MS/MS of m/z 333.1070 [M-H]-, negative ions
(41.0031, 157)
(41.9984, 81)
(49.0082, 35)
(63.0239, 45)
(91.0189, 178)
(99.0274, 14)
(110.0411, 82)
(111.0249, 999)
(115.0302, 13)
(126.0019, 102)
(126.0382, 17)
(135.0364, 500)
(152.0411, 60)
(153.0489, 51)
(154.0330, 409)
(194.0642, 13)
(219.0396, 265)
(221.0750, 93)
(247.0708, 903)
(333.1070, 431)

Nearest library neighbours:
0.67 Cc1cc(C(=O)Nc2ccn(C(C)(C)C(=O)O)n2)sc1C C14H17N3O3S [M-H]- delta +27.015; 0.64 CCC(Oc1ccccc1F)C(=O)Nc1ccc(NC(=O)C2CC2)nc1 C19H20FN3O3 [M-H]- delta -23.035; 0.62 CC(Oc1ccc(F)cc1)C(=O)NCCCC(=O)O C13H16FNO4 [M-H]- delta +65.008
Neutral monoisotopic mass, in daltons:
334.1151
Best-fit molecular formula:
C17H19FN2O2S
Seeing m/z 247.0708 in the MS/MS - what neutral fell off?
C4H6O2
Which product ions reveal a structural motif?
41.9984 = cyanate
Sum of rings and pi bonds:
9
Structural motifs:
amide, benzene ring, thiazole, aryl fluoride
Assigned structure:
C(CC)(Oc1ccc(F)cc1)C(=O)Nc1nc2c(s1)CCCC2
Instrument:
Orbitrap ID-X, MSn scans merged into one pseudo-MS2
Energy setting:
NCE 20/30/40/60 merged
